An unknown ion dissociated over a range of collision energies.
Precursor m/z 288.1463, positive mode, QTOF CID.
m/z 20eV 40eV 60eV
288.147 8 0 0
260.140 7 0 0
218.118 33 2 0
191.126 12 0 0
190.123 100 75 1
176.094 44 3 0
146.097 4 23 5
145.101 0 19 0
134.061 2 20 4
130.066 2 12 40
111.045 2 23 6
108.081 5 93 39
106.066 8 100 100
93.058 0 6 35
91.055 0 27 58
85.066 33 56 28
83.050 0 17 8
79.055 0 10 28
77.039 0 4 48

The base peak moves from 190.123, C12H16NO+, at the lowest energy to 106.066, C7H8N+, at the highest.
adduct	[M+H]+
fragments	218.118 C13H16NO2+, 190.123 C12H16NO+, 176.094 C8H10N5+, 146.097 C10H12N+, 134.061 C8H8NO+, 130.066 C9H8N+, 111.045 C6H7O2+, 108.081 C7H10N+
formula	C14H17N5O2
smiles	O=C(Nc1cccc(Cc2nn[nH]n2)c1)C1CCCCO1
